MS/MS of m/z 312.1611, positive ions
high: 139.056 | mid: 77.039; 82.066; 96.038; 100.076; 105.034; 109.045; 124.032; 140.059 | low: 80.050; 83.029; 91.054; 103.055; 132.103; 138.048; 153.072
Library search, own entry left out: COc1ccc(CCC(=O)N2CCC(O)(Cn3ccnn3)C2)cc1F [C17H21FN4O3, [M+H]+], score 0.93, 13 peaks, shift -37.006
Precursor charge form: [M+H]+
Q: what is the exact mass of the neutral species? 311.1533
Deduce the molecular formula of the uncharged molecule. C16H22FNO4
The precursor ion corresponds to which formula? C16H23FNO4+
Which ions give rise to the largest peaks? 139.056 C8H8FO+; 124.032 C7H5FO+; 109.045 C7H6F+; 100.076 C5H10NO+; 96.038 C6H5F+; 82.066 C5H8N+; 80.050 C5H6N+; 77.039 C6H5+
Do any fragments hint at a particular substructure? 109.045 = fluorobenzyl; 91.054 = benzyl/tropylium; 77.039 = phenyl
Which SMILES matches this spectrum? COc1ccc(CCC(=O)N2CC(OC)CC2CO)cc1F
MS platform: Bruker timsTOF Pro 2
Which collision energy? 60 eV
Collision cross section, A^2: 167.8
